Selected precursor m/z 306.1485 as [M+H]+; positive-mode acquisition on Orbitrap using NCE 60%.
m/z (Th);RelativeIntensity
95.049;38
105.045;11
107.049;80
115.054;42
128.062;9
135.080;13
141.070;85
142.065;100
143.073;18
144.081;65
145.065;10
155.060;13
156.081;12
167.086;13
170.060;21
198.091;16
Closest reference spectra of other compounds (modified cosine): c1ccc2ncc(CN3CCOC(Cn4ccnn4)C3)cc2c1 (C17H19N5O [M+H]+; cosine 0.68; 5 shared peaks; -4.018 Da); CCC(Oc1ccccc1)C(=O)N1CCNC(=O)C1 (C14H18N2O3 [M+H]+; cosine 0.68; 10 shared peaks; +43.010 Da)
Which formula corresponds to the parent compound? C20H19NO2
Which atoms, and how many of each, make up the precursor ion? C20H20NO2+
Assigned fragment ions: 144.081 C10H10N+; 142.065 C10H8N+; 115.054 C9H7+; 107.049 C7H7O+; 95.049 C6H7O+
Best-matching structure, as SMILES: CCC(Oc1ccccc1)C(=O)Nc1cccc2ccccc12
